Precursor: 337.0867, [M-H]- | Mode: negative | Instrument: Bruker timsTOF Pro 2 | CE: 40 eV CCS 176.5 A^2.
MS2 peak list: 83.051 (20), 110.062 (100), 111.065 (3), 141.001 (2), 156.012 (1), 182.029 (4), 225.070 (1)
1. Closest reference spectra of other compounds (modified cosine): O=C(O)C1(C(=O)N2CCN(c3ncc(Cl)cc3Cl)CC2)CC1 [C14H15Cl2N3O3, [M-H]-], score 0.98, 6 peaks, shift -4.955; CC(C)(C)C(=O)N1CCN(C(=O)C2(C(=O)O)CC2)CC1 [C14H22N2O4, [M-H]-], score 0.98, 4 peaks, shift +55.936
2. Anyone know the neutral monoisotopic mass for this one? 338.0936
3. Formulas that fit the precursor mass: C15H18N2O5S (+1.0 ppm), C8H15F5N6OS (-2.5 ppm), C8H21ClF2N6S2 (+4.2 ppm), C10H16F2N6O3S (-9.7 ppm); 94 CHNOPSFCl formulas within 10 ppm
4. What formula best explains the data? C15H18N2O5S
5. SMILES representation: O=C(O)C1(C(=O)N2CCN(S(=O)(=O)c3ccccc3)CC2)CC1
6. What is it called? 1-[4-(benzenesulfonyl)piperazine-1-carbonyl]cyclopropane-1-carboxylic acid
